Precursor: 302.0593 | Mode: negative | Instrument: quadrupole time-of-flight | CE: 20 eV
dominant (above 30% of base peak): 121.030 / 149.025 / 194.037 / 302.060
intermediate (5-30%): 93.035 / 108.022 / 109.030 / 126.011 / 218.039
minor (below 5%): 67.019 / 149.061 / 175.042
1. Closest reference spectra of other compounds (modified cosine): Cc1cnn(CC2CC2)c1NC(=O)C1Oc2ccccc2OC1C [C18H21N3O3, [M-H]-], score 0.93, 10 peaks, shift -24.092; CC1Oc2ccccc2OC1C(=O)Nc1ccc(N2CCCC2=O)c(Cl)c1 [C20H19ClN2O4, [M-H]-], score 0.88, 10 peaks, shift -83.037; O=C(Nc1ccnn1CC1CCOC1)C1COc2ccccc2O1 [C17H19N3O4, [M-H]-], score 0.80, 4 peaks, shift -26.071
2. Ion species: [M-H]-
3. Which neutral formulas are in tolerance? C16H14ClNO3 (+1.2 ppm), C14H10F5NO (-5.5 ppm), C11H23Cl2NS2 (+5.5 ppm), C7H19ClN5O2PS (-6.5 ppm); 56 CHNOPSFCl formulas within 10 ppm
4. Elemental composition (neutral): C16H14ClNO3
5. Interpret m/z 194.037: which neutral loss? C6H4O2
6. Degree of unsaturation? 10
7. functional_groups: amide; benzene ring; aryl chloride
8. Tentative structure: C(=O)(Nc1cccc(Cl)c1)C1Oc2ccccc2OC1C
